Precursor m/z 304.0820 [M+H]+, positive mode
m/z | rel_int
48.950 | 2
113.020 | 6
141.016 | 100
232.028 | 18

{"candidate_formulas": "C8H19ClN3O5P (-1.2 ppm), C13H15F2NO3S (+2.2 ppm), C10H20Cl2FN3S (+2.7 ppm), C9H15F2NO8 (-6.1 ppm); 48 CHNOPSFCl formulas within 10 ppm", "formula": "C13H15F2NO3S", "fragments": "141.016 C7H3F2O+; 113.020 C6H3F2+", "smiles": "CC1C(C)S(=O)(=O)CCN1C(=O)c1cc(F)cc(F)c1", "instrument": "Bruker timsTOF Pro 2", "collision_energy": "20 eV", "ccs": "161.6"}
